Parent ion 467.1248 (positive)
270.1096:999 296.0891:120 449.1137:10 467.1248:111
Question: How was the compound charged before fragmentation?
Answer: [M+H]+
Question: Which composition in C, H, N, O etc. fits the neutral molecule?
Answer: C22H21F3N2O4S
Question: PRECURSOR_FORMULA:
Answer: C22H22F3N2O4S+
Question: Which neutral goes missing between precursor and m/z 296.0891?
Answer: C7H9NO2S
Question: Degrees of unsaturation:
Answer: 12
Question: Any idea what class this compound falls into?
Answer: Benzene and substituted derivatives / Anilides
Question: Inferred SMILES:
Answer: Cc1c(C(=O)Nc2ccc(S(C)(=O)=O)cc2)cn(CCO)c1-c1ccccc1C(F)(F)F
Question: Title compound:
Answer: Esaxerenone
Question: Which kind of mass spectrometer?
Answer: Orbitrap ID-X
Question: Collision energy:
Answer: NCE 20%
